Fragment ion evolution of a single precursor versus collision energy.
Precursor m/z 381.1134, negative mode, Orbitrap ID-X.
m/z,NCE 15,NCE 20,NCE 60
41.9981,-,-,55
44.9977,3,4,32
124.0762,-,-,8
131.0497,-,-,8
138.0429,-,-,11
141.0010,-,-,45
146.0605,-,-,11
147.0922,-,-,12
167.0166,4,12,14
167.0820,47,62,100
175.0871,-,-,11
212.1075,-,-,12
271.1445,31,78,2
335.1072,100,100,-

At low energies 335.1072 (C16H19N2O4S-) dominates the spectrum; 167.0820 (C8H11N2O2-) does so at high energies.
Question: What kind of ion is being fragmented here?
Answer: [M+HCOO]-
Question: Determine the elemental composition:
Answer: C16H20N2O4S
Question: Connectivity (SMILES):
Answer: CNC(=O)C1(NC(=O)C2Cc3ccccc3S2(=O)=O)CCCC1
